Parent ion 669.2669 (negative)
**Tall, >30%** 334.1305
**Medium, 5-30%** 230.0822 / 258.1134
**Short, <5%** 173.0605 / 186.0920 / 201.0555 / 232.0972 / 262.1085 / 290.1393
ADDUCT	[2M-H]-
NEUTRAL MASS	335.1369
FORMULA	C17H21NO6
PRECURSOR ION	C34H41N2O12-
FRAGMENTS	334.1305 C17H20NO6-, 258.1134 C15H16NO3-, 230.0822 C13H12NO3-, 201.0555 C12H9O3-
SMILES	C(COC)N(CC(=O)O)C(=O)C1CC1c1ccc2c(c1)OCCO2
INSTRUMENT	Bruker timsTOF Pro 2
COLLISION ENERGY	stepped 20/40/60 eV
CCS	242.9
